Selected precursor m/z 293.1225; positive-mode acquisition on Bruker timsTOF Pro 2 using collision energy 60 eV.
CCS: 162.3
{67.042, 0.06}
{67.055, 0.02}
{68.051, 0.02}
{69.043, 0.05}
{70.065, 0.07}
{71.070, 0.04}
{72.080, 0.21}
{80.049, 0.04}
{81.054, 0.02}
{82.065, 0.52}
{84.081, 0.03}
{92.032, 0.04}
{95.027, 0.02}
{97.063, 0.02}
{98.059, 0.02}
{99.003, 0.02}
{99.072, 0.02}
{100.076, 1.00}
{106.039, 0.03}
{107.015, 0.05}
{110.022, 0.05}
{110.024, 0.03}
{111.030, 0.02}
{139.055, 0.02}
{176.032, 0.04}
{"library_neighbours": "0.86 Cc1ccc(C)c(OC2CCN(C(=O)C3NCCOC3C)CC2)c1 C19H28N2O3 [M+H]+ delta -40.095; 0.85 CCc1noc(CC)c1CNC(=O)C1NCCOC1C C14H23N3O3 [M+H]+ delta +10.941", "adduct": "[M+H]+", "neutral_mass": "292.1147", "candidate_formulas": "C12H19F2N2O2P (0.0 ppm), C11H15F3N4O2 (+1.8 ppm), C16H18ClFN2 (+3.3 ppm), C9H20F3N2O3P (-3.9 ppm), C13H24O3S2 (-5.0 ppm); 26 CHNOPSFCl formulas within 10 ppm", "formula": "C11H15F3N4O2", "fragments": "100.076 C5H10NO+; 82.065 C5H8N+; 72.080 C4H10N+", "smiles": "CC1OCCNC1C(=O)Nc1cnn(CC(F)(F)F)c1"}
